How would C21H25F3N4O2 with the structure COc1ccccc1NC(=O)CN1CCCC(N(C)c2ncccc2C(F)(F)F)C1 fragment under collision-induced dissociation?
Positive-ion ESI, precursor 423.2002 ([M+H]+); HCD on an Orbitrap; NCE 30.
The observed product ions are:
247.144 100 C14H19N2O2+
96.080 69 C6H10N+
423.202 13 C21H26F3N4O2+
112.075 12 C6H10NO+
124.075 5 C7H10NO+
246.088 5
217.134 3
136.075 3 C8H10NO+
